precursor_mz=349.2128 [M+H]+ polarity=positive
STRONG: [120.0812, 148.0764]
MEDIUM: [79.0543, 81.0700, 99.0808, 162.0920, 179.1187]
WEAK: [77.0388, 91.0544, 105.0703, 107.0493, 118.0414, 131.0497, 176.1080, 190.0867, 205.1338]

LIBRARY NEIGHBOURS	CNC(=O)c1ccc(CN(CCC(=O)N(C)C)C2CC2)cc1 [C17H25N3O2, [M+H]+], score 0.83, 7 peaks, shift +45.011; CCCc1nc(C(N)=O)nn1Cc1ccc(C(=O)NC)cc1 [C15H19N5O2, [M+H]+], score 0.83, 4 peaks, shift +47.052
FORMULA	C19H28N2O4
SMILES	CNC(=O)c1ccc(CN(C)C(=O)C(C)OCC2CCCCO2)cc1
INSTRUMENT	Bruker timsTOF Pro 2
COLLISION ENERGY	40 eV
CCS	191.1
